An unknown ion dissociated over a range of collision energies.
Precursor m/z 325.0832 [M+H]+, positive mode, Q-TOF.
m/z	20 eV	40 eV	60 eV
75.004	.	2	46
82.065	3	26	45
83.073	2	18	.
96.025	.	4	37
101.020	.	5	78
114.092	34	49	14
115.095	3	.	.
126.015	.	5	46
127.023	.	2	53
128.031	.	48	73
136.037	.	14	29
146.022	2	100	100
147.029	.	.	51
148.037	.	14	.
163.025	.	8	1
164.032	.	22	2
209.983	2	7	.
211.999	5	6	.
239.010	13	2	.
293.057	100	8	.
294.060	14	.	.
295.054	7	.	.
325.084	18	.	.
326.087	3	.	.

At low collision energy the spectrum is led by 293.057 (C11H12F3N2O2S+); at high energy, 146.022 (C6H3F3N+) takes over.
{"fragments": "293.057 C11H12F3N2O2S+; 239.010 C7H6F3N2O2S+; 148.037 C6H5F3N+; 146.022 C6H3F3N+; 128.031 C6H4F2N+; 126.015 C6H2F2N+; 114.092 C6H12NO+; 83.073 C5H9N+", "formula": "C12H15F3N2O3S", "smiles": "C1CCN(S(=O)(=O)c2ccc(C(F)(F)F)nc2)C1COC"}
